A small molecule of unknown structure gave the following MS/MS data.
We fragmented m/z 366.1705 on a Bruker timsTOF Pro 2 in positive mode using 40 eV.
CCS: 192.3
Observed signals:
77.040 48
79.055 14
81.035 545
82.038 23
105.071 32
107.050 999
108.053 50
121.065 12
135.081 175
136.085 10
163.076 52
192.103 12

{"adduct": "[M+H]+", "neutral_mass": "365.1627", "precursor_ion": "C22H24NO4+", "fragments": "163.076 C10H11O2+; 135.081 C9H11O+; 107.050 C7H7O+; 81.035 C5H5O+; 77.040 C6H5+", "diagnostic_ions": "107.050 = hydroxybenzyl; 77.040 = phenyl", "formula": "C22H23NO4", "rdbe": "12", "groups": "amide, phenol, benzene ring, furan", "smiles": "Cc1ccc(C)c(OCC(=O)N(Cc2ccc(O)cc2)Cc2ccco2)c1", "name": "2-(2,5-dimethylphenoxy)-N-[(furan-2-yl)methyl]-N-[(4-hydroxyphenyl)methyl]acetamide"}
